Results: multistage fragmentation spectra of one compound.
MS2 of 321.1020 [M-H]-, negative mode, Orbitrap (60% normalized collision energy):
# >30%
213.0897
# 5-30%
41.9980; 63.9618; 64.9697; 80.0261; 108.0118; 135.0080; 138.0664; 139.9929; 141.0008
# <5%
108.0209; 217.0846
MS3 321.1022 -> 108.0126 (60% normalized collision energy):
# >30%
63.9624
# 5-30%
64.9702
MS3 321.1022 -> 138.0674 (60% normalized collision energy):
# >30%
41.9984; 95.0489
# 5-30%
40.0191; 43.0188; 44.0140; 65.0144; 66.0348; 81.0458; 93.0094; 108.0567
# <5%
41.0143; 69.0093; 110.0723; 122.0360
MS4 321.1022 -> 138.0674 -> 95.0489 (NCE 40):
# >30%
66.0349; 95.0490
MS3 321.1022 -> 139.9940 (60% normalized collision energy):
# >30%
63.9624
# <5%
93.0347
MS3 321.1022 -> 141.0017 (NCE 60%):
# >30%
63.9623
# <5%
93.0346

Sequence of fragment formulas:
C14H17N4O3S- -(C12H11N3O)-> C2H6NO2S-
C14H17N4O3S- -(C8H9NO2S)-> C6H8N3O- -(C2H3O)-> C4H5N3-
C14H17N4O3S- -(C8H13N4O)-> C6H4O2S-
C14H17N4O3S- -(C8H12N4O)-> C6H5O2S-
Q: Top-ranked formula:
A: C14H18N4O3S
Q: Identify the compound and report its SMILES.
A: Cc1cc(NC(=O)c2ccc(S(=O)(=O)N(C)C)cc2)n(C)n1
